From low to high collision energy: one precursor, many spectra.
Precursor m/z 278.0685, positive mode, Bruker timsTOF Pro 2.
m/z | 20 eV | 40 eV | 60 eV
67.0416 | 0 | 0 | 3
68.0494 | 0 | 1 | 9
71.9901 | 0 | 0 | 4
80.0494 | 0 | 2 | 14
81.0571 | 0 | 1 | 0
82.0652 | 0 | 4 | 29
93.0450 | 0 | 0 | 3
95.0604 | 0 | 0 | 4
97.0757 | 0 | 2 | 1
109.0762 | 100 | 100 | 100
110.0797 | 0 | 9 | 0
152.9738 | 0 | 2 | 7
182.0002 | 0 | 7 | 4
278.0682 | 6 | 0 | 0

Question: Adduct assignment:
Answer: [M+H]+
Question: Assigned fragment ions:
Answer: 109.0762 C6H9N2+; 80.0494 C5H6N+
Question: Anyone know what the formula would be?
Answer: C9H10F3N5S
Question: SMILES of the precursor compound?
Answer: Cc1c(CNc2nnc(C(F)(F)F)s2)cnn1C
